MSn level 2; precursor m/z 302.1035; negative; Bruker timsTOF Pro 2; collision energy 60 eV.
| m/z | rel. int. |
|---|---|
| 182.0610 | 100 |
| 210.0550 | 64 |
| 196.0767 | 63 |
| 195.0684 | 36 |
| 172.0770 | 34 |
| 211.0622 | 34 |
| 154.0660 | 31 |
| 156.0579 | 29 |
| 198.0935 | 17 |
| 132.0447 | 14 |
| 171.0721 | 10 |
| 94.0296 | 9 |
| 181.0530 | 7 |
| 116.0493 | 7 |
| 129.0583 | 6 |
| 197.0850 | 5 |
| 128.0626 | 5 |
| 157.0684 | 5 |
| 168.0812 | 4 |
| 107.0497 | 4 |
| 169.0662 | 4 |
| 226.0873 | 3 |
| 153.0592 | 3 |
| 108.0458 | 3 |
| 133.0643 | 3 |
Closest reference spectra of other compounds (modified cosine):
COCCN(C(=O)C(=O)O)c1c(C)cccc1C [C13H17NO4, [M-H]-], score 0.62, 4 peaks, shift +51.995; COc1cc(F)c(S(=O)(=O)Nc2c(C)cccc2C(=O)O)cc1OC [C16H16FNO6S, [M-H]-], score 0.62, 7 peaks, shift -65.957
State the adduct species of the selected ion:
[M-H]-
Neutral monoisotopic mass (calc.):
303.1107
What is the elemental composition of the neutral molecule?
C16H17NO5
Assigned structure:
COc1ccc(C)cc1C(=O)NCc1cc(C(=O)O)c(C)o1
